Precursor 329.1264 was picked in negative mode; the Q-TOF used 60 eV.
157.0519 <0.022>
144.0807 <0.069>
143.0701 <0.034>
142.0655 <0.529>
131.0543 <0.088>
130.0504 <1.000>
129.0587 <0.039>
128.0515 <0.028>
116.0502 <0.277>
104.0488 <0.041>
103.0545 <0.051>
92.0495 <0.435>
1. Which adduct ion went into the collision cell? [M-H]-
2. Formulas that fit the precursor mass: C16H18N4O4 (+2.6 ppm), C14H26ClF2O2P (+3.0 ppm), C14H23FN4S2 (-3.5 ppm), C12H24ClFN2O5 (-6.4 ppm), C11H27ClN4OS2 (+6.6 ppm); 56 CHNOPSFCl formulas within 10 ppm
3. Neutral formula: C16H18N4O4
4. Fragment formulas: 130.0504 C5H8NO3-
5. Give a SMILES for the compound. c1ccccc1-n1nnc(CC(=O)N2CCOCC2C(=O)O)c1C
